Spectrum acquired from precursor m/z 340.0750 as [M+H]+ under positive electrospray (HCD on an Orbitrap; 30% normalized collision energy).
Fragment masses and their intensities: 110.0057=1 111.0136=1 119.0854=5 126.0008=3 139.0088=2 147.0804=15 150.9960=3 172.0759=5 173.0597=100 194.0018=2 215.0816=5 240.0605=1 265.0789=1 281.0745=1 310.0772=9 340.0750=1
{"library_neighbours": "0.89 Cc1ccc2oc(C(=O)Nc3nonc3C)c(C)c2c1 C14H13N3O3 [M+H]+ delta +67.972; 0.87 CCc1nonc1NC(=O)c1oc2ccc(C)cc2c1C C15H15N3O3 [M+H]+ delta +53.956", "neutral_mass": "339.0678", "formula": "C17H13N3O3S", "smiles": "Cc1ccc2c(C)c(C(=O)Nc3nonc3-c3cccs3)oc2c1"}
